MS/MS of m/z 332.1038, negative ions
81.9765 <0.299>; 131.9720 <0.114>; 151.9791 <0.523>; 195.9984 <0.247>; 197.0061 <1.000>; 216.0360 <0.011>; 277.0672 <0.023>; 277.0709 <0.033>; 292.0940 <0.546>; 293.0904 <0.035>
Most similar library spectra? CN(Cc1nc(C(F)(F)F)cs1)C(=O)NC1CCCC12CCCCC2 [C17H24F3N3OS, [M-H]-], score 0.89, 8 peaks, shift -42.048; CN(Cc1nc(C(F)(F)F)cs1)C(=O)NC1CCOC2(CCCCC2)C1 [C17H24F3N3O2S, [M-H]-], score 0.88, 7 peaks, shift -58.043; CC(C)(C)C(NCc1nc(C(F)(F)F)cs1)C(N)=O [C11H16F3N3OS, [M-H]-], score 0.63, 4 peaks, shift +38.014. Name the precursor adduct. [M-H]-. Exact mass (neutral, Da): 333.1123. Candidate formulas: C7H15F4N9S (+1.1 ppm), C14H18F3N3OS (-3.6 ppm), C16H16FN3O4 (-4.2 ppm), C17H20NO4P (-5.8 ppm), C8H21Cl2N7O3 (+8.4 ppm); 71 CHNOPSFCl formulas within 10 ppm. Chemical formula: C14H18F3N3OS. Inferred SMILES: CN(Cc1nc(C(F)(F)F)cs1)C(=O)NCC1CC=CCC1. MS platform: Bruker timsTOF Pro 2. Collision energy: 40 eV. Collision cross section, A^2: 172.8.
